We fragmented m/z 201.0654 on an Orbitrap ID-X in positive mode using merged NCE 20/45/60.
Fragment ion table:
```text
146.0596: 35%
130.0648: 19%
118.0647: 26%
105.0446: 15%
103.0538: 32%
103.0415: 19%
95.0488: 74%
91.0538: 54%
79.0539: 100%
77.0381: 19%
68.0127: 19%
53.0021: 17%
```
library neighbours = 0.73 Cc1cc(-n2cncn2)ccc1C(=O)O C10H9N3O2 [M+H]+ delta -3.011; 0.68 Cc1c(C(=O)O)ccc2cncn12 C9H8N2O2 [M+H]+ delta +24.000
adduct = [M+H-H2O]+
candidate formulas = C8H14ClF3O (+0.7 ppm), C9H12F2N2S (-1.1 ppm), C6H11ClN6O (+1.8 ppm), C11H10N2O3 (-2.1 ppm), C6H10F4N2O2 (+3.9 ppm); 6 CHNOPSFCl formulas within 5 ppm
formula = C11H10N2O3
smiles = O=C(O)c1cc(=O)n(-c2ccc(C)cc2)[nH]1
